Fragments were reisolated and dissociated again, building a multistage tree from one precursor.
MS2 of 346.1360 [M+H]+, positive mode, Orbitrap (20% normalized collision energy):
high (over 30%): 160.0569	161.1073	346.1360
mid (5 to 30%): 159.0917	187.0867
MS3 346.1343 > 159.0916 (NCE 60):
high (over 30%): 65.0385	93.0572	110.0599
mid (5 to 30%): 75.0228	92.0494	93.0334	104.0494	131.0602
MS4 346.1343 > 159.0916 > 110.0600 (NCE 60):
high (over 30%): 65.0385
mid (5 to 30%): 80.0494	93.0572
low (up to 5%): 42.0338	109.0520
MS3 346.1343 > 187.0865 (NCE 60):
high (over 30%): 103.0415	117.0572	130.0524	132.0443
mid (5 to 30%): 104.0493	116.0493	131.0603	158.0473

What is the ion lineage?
C18H18F2N3O2+ -(C8H7F2NO2)-> C10H11N2+
C18H18F2N3O2+ -(C7H7F2NO)-> C11H11N2O+
What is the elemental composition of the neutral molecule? C18H17F2N3O2
Resolved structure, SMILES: CCn1cc(NC(=O)Nc2ccc(OC(F)F)cc2)c2ccccc21
